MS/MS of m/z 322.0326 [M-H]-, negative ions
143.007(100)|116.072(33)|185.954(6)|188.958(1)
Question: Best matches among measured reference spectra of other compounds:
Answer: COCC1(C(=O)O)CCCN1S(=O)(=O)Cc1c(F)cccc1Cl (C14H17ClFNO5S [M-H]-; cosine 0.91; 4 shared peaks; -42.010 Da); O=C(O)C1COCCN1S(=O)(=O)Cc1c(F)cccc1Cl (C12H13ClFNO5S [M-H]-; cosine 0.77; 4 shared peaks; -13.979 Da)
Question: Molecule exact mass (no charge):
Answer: 323.0394
Question: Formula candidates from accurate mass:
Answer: C12H15ClFNO4S (+1.4 ppm), C14H14NO4PS (+5.5 ppm), C9H9N9OS2 (+8.4 ppm), C8H19FNO5PS2 (-8.5 ppm), C8H11ClFN7O2S (+9.7 ppm); 89 CHNOPSFCl formulas within 10 ppm
Question: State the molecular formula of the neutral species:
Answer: C12H15ClFNO4S
Question: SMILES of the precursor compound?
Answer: CCCN(CC(=O)O)S(=O)(=O)Cc1c(F)cccc1Cl
Question: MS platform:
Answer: Bruker timsTOF Pro 2
Question: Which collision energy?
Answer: 40 eV
Question: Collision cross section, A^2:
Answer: 169.6
